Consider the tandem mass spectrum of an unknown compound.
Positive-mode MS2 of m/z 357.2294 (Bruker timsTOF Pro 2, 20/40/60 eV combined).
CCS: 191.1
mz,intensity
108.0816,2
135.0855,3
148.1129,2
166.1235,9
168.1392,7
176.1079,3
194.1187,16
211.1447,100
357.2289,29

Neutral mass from [M+H]+: 357.2294 - 1.0073 = 356.2221 Da.
Mass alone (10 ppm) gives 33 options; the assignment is C20H28N4O2, error +2.5 ppm, RDBE 9.
Taking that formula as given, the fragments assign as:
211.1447 C11H19N2O2+, loss of C9H10N2
194.1187 C11H16NO2+, loss of C9H13N3
168.1392 C10H18NO+, loss of C10H11N3O
166.1235 C10H16NO+, loss of C10H13N3O
Formula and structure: C20H28N4O2; Cn1c(CCN2CCC(C3OCCC3C(N)=O)CC2)nc2ccccc21
